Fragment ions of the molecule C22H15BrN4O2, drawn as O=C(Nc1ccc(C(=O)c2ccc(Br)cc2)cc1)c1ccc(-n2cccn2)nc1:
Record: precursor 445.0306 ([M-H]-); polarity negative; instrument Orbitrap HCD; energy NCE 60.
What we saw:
high, over 30%:
144.0559,78.9182 [Br-],67.0295 [C3H3N2-]
mid, 5 to 30%:
299.9657 [C14H7BrNO2-],117.0452,41.9980 [CNO-]
low, up to 5%:
220.0395 [C14H6NO2-]
